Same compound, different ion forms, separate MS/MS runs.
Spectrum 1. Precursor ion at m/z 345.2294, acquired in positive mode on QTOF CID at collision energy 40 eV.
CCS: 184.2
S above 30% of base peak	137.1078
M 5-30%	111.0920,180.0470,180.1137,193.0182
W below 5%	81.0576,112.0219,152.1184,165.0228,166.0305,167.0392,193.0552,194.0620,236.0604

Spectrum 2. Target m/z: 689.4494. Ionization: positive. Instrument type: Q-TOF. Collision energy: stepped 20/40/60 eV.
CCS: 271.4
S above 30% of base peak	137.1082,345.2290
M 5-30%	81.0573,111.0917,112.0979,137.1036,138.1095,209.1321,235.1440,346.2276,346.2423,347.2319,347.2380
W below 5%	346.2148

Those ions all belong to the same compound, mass 344.2221 from 345.2294 as [M+H]+; 344.2211 from 689.4494 as [2M+H]+.
1. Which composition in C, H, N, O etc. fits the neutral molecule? C19H28N4O2
2. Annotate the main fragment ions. from the [2M+H]+ precursor, 345.2290 C19H29N4O2+, 235.1440 C13H19N2O2+, 137.1082 C8H13N2+, 112.0979 C6H12N2+, 111.0917 C6H11N2+
3. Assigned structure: Cc1cccc(OC(C)CNC(=O)NC(C)c2c(C)nn(C)c2C)c1
4. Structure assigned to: 1-[2-(3-methylphenoxy)propyl]-3-[1-(1,3,5-trimethyl-1H-pyrazol-4-yl)ethyl]urea
